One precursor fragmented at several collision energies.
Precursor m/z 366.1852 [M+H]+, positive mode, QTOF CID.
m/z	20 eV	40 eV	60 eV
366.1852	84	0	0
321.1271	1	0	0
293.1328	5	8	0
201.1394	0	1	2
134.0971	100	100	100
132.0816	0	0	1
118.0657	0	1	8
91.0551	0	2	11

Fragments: 134.0971 C9H12N+, 91.0551 C7H7+
Formula: C18H27N3O3S
Smiles: O=S1(=O)CCCN1C1CCCN(C(=O)C(c2ccccc2)N(C)C)C1
